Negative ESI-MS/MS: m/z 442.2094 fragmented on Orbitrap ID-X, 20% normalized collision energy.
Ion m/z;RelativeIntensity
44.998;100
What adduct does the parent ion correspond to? [M+HCOO]-. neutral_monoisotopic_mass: 397.2114. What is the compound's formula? C21H27N5O3. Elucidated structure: COc1ccc(CNC(=O)N2CCN(C(=O)c3cc4n(n3)CCCC4)CC2)cc1.
